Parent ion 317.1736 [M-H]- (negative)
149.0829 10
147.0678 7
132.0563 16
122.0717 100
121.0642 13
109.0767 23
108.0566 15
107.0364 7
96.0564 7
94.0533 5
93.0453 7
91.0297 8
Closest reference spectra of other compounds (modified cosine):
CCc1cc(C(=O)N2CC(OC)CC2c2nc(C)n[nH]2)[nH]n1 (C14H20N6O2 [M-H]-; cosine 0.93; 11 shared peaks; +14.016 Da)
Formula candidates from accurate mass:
C15H22N6O2 (+1.4 ppm), C12H26ClF3N4 (+3.4 ppm), C23H23F (+7.8 ppm); 25 CHNOPSFCl formulas within 10 ppm
Which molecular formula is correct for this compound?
C15H22N6O2
Formula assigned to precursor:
C15H21N6O2-
Exercise: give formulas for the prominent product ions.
149.0829 C7H9N4-; 132.0563 C7H6N3-; 122.0717 C6H8N3-; 109.0767 C6H9N2-; 108.0566 C5H6N3-; 107.0364 C4H3N4-; 93.0453 C5H5N2-; 91.0297 C5H3N2-
Total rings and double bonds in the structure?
8
Elucidated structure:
COC1CC(c2nc(C)n[nH]2)N(C(=O)c2cc(C(C)C)[nH]n2)C1
Name:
5-[(2S,4R)-4-methoxy-1-[5-(propan-2-yl)-1H-pyrazole-3-carbonyl]pyrrolidin-2-yl]-3-methyl-1H-1,2,4-triazole
Which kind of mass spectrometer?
Bruker timsTOF Pro 2
Energy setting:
60 eV
Collision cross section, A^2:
183.6
